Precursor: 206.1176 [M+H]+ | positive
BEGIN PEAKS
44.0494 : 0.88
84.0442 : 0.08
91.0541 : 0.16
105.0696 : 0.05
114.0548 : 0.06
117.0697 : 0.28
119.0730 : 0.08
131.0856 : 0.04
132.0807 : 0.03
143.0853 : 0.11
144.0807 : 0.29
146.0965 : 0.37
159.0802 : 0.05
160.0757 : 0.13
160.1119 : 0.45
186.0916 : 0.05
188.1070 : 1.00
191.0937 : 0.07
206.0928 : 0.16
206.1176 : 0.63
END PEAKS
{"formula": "C12H15NO2", "name": "5-phenylpiperidine-3-carboxylic acid", "smiles": "O=C(O)C1CNCC(c2ccccc2)C1", "instrument": "Orbitrap ID-X", "collision_energy": "NCE 30%"}
